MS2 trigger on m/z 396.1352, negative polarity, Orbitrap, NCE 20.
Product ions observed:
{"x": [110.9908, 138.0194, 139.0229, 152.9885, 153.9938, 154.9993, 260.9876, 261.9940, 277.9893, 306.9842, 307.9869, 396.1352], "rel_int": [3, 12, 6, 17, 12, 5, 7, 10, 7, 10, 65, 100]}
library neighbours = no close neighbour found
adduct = [M-H]-
formula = C21H20FN3O4
precursor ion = C21H19FN3O4-
